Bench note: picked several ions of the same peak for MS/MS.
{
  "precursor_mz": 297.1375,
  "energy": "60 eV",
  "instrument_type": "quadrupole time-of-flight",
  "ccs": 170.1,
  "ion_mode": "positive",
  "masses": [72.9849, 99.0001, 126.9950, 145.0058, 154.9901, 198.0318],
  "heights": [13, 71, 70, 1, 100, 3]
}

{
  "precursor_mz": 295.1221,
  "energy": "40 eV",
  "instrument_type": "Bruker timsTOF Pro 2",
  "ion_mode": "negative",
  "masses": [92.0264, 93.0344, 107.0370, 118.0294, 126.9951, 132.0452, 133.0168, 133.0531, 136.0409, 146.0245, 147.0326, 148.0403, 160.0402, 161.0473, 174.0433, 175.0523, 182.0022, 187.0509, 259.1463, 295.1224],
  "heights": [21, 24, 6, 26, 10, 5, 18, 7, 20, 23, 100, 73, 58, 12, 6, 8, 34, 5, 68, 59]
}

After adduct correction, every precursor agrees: 296.1302 from 297.1375 as [M+H]+, 296.1294 from 295.1221 as [M-H]-.
- Elemental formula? C15H21ClN2O2
- Interpreted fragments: from the [M+H]+ precursor, 198.0318 C9H9ClNO2+, 154.9901 C7H4ClO2+, 126.9950 C6H4ClO+, 99.0001 C5H4Cl+
- Elucidated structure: O=C(NCCN1CCCCCC1)c1cc(O)ccc1Cl
